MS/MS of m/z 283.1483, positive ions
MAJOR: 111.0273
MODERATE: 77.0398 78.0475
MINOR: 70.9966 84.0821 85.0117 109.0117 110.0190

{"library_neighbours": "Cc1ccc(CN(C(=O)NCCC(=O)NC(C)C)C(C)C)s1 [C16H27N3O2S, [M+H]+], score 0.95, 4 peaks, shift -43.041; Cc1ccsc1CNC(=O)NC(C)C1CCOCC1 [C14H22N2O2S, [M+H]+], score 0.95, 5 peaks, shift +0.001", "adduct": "[M+H]+", "formula": "C14H22N2O2S", "precursor_ion": "C14H23N2O2S+", "rdbe": "5", "name": "2-[(3-methyloxan-4-yl)amino]-N-[(3-methylthiophen-2-yl)methyl]acetamide", "smiles": "Cc1ccsc1CNC(=O)CNC1CCOCC1C", "instrument": "Bruker timsTOF Pro 2", "collision_energy": "60 eV", "ccs": "173.0"}
